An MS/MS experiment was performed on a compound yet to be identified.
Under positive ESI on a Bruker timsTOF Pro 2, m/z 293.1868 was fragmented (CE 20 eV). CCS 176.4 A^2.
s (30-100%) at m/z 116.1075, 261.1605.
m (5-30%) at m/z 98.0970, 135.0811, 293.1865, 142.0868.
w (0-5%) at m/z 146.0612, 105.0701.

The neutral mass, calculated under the [M+H]+ assumption, is 293.1868 - 1.0073 = 292.1795 Da.
We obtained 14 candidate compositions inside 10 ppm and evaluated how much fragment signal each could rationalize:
C9H24N8OS +0.5 ppm, 88%
C13H25FN2O4 -1.1 ppm, 88%
C16H24N2O3 +2.8 ppm, 100%
C10H25N6O2P +6.4 ppm, 88%
Highest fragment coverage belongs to C16H24N2O3, which deviates by +2.8 ppm and has RDBE 6.
How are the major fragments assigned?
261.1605 C15H21N2O2+, loss of methanol (CH4O)
146.0612 C9H8NO+, loss of C7H17NO2
142.0868 C7H12NO2+, loss of C9H13NO
135.0811 C9H11O+, loss of C7H14N2O2
116.1075 C6H14NO+, loss of C10H11NO2
98.0970 C6H12N+, loss of C10H13NO3
Proposed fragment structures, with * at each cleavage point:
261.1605 *Cc1ccc(CNC(=O)N2CC(C)OC(C)C2)cc1
146.0612 *Cc1ccc(CNC(*)=O)cc1
142.0868 *C(=O)N1CC(C)OC(C)C1
135.0811 *Cc1ccc(COC)cc1
Our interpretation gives N-{[4-(methoxymethyl)phenyl]methyl}-2,6-dimethylmorpholine-4-carboxamide (C16H24N2O3): COCc1ccc(CNC(=O)N2CC(C)OC(C)C2)cc1
